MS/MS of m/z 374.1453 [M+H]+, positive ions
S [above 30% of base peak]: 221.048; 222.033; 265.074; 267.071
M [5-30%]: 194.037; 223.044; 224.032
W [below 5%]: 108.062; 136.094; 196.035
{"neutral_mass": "373.1369", "formula": "C17H22ClF2N3O2", "fragments": "265.074 C13H14ClN2O2+; 222.033 C11H9ClNO2+; 194.037 C10H9ClNO+", "groups": "amide; lactam; tertiary amine; benzene ring; aryl chloride", "smiles": "CCN(CCNC(=O)c1cc(N2CCCC2=O)ccc1Cl)CC(F)F", "instrument": "Bruker timsTOF Pro 2", "collision_energy": "40 eV", "ccs": "185.9"}
